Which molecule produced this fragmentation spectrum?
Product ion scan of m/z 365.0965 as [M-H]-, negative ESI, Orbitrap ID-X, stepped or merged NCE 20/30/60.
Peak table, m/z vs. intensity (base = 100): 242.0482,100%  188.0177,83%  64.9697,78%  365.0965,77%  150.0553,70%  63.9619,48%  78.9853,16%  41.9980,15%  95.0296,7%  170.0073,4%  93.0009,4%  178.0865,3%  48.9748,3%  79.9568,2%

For [M-H]- the neutral molecule weighs 365.0965 + 1.0073 = 366.1038.
Accurate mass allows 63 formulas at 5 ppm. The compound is C17H19FN2O4S (-3.2 ppm, 9 rings plus double bonds).
Annotated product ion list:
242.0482 C10H12NO4S-, loss of C7H6FN
150.0553 C8H8NO2-, loss of C9H10FNO2S
78.9853 CH3O2S-, loss of C16H15FN2O2
64.9697 HO2S-, loss of C17H17FN2O2
63.9619 O2S-, loss of C17H18FN2O2
Structural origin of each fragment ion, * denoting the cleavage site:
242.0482 *S(=O)(=O)CCNC(=O)c1cccc(OC)c1
150.0553 *NC(=O)c1cccc(OC)c1
78.9853 *CS(*)(=O)=O
This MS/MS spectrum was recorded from COc1cccc(C(=O)NCCS(=O)(=O)NCc2ccc(F)cc2)c1, which has the formula C17H19FN2O4S.
